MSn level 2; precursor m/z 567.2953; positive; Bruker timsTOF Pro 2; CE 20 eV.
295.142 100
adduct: [2M+Na]+
neutral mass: 272.1525
formula: C16H20N2O2
rdbe: 8
